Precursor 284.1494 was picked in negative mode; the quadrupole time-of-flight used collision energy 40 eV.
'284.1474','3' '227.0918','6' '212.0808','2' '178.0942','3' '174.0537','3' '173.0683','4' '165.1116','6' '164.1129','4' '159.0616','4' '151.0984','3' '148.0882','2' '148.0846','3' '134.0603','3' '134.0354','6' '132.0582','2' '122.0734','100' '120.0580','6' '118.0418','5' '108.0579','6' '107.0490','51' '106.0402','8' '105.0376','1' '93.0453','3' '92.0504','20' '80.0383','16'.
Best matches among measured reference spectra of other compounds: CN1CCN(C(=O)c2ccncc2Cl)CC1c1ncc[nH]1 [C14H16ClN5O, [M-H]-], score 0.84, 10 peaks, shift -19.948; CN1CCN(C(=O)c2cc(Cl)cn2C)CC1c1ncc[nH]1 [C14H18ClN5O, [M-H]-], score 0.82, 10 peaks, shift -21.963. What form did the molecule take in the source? [M-H]-. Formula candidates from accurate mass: C10H19F4N5 (-3.4 ppm), C15H19N5O (-8.0 ppm), C7H21ClFN9 (-9.0 ppm); 15 CHNOPSFCl formulas within 10 ppm. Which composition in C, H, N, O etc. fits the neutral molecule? C15H19N5O. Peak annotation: 165.1116 C8H13N4-, 134.0354 C6H4N3O-, 106.0402 C5H4N3-, 92.0504 C6H6N-, 80.0383 C4H4N2-. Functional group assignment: amide; tertiary amine; pyridine; piperazine; imidazole. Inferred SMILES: Cc1ccc(C(=O)N2CCN(C)C(c3ncc[nH]3)C2)cn1. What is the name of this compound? 2-(1H-imidazol-2-yl)-1-methyl-4-(6-methylpyridine-3-carbonyl)piperazine.
